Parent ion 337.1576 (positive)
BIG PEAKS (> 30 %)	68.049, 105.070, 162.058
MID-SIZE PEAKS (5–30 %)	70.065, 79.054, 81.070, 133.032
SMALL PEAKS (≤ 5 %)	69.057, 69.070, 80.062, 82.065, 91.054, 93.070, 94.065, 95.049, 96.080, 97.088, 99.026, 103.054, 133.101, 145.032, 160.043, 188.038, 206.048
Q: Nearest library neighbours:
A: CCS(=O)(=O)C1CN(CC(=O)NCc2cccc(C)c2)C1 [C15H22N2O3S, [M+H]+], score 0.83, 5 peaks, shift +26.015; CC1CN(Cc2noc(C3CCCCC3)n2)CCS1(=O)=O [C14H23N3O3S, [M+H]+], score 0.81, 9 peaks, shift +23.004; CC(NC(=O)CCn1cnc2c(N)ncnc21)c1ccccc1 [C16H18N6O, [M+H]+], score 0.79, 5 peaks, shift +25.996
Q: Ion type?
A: [M+H]+
Q: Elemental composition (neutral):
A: C17H24N2O3S
Q: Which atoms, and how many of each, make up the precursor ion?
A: C17H25N2O3S+
Q: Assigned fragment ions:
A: 162.058 C6H12NO2S+, 105.070 C8H9+, 81.070 C6H9+, 79.054 C6H7+, 68.049 C4H6N+
Q: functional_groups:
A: sulfone, urea, benzene ring, pyrrolidine
Q: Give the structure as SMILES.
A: CC(C)c1ccccc1CNC(=O)N1CC2CCS(=O)(=O)C2C1
Q: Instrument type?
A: Orbitrap ID-X
Q: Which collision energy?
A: 60% (normalized)
